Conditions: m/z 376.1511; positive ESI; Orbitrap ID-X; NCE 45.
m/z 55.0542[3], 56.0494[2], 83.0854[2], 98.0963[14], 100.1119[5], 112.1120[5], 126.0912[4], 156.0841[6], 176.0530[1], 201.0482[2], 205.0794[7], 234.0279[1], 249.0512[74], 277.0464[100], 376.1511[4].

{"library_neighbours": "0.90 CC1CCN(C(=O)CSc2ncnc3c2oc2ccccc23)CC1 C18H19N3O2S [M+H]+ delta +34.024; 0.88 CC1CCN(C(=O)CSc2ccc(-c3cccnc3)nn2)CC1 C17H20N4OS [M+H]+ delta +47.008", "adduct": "[M+H]+", "neutral_mass": "375.1439", "candidate_formulas": "C19H25N3OS2 (-0.2 ppm), C14H25F4N3S2 (+3.3 ppm), C12H22FN9S2 (+3.9 ppm), C27H18FN (+4.0 ppm); 48 CHNOPSFCl formulas within 5 ppm", "formula": "C19H25N3OS2", "smiles": "CC1CCN(C(=O)CSc2ncnc3sc4c(c23)CCC(C)C4)CC1"}
